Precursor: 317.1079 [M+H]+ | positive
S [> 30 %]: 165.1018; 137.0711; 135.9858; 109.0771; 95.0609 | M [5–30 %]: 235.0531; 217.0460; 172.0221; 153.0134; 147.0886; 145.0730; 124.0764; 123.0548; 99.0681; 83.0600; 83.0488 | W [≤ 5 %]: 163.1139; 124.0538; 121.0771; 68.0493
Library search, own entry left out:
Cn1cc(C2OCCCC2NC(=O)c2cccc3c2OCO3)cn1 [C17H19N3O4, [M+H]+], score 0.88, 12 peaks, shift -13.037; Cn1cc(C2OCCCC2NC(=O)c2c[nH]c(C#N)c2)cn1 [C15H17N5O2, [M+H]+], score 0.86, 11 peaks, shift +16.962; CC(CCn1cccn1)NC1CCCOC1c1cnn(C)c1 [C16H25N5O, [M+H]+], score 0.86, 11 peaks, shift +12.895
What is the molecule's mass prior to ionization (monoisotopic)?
316.0994
Possible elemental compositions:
C15H16N4O2S (+3.9 ppm), C10H17ClN8S (+6.6 ppm), C12H20N4O2S2 (-6.8 ppm), C14H20O6S (+8.1 ppm); 60 CHNOPSFCl formulas within 10 ppm
Give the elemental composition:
C15H16N4O2S
Connectivity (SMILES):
Cn1cc(C2OCCCC2NC(=O)c2sccc2C#N)cn1
MS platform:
Bruker timsTOF Pro 2
Collision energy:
40 eV
Collision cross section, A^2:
166.2
